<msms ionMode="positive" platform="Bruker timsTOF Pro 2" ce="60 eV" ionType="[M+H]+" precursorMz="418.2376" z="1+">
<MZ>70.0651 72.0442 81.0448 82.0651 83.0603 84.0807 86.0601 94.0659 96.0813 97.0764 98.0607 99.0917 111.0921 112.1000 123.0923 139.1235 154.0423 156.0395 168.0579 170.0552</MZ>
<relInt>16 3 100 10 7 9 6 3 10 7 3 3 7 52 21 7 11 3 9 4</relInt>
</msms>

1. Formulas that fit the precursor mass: C22H32ClN5O (+1.9 ppm), C15H34F2N5O4P (-3.2 ppm), C20H36NO6P (+5.5 ppm), C22H29F2N5O (-8.9 ppm); 75 CHNOPSFCl formulas within 10 ppm
2. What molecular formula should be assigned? C22H32ClN5O
3. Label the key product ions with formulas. 154.0423 C8H9ClN+; 123.0923 C7H11N2+; 112.1000 C6H12N2+; 96.0813 C6H10N+; 84.0807 C5H10N+; 82.0651 C5H8N+; 81.0448 C4H5N2+; 70.0651 C4H8N+
4. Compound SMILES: Cc1ccc(Cl)cc1NC(=O)C(C)N1CCCN(Cc2nccn2C(C)C)CC1
5. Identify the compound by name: N-(5-chloro-2-methylphenyl)-2-(4-{[1-(propan-2-yl)-1H-imidazol-2-yl]methyl}-1,4-diazepan-1-yl)propanamide
